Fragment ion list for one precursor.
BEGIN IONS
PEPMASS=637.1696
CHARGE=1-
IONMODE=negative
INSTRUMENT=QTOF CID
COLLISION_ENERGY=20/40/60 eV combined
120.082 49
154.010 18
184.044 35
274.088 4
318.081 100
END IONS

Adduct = [2M-H]-
Formula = C16H17NO4S
Smiles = CCN(c1ccccc1)S(=O)(=O)c1cc(C(=O)O)ccc1C
Name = 3-[ethyl(phenyl)sulfamoyl]-4-methylbenzoic acid
